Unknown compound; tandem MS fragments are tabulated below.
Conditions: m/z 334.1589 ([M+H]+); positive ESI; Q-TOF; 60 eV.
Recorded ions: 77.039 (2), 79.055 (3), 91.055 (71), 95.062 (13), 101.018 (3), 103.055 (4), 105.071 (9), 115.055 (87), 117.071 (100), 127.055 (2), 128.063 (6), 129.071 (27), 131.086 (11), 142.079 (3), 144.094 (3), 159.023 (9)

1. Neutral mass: 333.1511
2. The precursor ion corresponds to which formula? C17H24N3O2S+
3. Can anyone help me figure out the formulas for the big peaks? 117.071 C9H9+; 115.055 C9H7+; 91.055 C7H7+
4. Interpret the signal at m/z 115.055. C9H7+
5. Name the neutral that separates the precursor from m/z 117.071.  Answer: C8H15N3O2S
6. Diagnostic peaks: 91.055 = benzyl/tropylium
7. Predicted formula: C17H23N3O2S
8. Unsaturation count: 8
9. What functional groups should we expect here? sulfonamide; benzene ring; pyrrolidine; imidazole
10. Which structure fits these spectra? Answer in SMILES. Cc1nc(S(=O)(=O)N2CC(C)(C)CC2c2ccccc2)cn1C
